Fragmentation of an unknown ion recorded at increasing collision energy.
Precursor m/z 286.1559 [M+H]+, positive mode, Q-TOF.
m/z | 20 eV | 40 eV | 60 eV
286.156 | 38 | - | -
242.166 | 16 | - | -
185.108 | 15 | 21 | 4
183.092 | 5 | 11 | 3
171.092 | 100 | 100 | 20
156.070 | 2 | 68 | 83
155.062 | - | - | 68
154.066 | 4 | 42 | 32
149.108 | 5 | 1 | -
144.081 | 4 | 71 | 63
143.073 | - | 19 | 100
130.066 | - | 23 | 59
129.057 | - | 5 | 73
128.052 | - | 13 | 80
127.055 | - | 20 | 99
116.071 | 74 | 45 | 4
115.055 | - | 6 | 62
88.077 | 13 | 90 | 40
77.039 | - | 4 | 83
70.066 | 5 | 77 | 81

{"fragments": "242.166 C15H20N3+; 185.108 C12H13N2+; 183.092 C12H11N2+; 171.092 C11H11N2+; 156.070 C10H8N2+; 155.062 C10H7N2+; 154.066 C11H8N+; 116.071 C5H10NO2+", "formula": "C16H19N3O2", "smiles": "CCC(C(=O)O)N1CCc2c(cnn2-c2ccccc2)C1", "name": "2-{1-phenyl-1H,4H,5H,6H,7H-pyrazolo[4,3-c]pyridin-5-yl}butanoic acid"}
